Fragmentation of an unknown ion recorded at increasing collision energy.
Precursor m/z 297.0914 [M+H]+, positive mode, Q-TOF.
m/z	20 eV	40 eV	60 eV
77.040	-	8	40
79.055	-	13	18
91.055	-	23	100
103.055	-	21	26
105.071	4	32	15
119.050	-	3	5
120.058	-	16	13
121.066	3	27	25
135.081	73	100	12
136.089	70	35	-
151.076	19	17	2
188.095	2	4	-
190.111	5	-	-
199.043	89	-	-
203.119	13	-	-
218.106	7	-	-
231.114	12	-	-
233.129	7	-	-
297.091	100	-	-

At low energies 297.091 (C13H17N2O4S+) dominates the spectrum; 91.055 (C7H7+) does so at high energies.
FRAGMENTS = 199.043 C9H11O3S+, 136.089 C9H12O+, 135.081 C9H11O+, 121.066 C8H9O+, 120.058 C8H8O+, 105.071 C8H9+, 103.055 C8H7+, 91.055 C7H7+
FORMULA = C13H16N2O4S
NAME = 4-methoxy-2,5-dimethyl-N-(4-methyl-1,2-oxazol-3-yl)benzene-1-sulfonamide
SMILES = COc1cc(C)c(S(=O)(=O)Nc2nocc2C)cc1C
